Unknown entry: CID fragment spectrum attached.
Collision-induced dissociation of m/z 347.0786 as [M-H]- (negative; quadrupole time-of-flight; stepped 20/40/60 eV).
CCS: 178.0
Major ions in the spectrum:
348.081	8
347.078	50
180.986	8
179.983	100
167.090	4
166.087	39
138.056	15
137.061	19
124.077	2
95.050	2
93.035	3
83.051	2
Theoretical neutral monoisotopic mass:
348.0852
Neutral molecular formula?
C15H16ClF3N2O2
Determine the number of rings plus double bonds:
7
Compound:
3-chloro-N-{[1-(1-hydroxycyclobutyl)cyclopropyl]methyl}-5-(trifluoromethyl)pyridine-2-carboxamide
Structure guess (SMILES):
C1CCC1(O)C1(CNC(=O)c2ncc(C(F)(F)F)cc2Cl)CC1
